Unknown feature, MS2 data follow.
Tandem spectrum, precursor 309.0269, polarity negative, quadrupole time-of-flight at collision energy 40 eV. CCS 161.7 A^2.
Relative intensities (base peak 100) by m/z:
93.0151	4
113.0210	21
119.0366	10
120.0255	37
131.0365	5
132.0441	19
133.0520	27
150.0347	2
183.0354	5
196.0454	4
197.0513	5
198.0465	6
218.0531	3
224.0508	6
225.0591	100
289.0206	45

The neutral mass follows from [M-H]- as 309.0269 + 1.0073 = 310.0342 Da.
Accurate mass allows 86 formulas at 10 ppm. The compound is C12H8F2N4O2S (+1.8 ppm, 10 rings plus double bonds).
Top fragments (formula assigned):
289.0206 C12H6FN4O2S-, loss of hydrogen fluoride (FH)
133.0520 C6H5N4-, loss of C6H2F2O2S
131.0365 C6H3N4-, loss of C6H4F2O2S
113.0210 C6H3F2-, loss of C6H4N4O2S
93.0151 C6H2F-, loss of C6H5FN4O2S
Assign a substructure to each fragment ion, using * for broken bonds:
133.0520 *Nc1ccc2nncn2c1
131.0365 *Nc1ccc2nncn2c1
113.0210 *c1ccc(F)cc1F
The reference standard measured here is 2,4-difluoro-N-{[1,2,4]triazolo[4,3-a]pyridin-6-yl}benzene-1-sulfonamide, C12H8F2N4O2S, O=S(=O)(Nc1ccc2nncn2c1)c1ccc(F)cc1F.
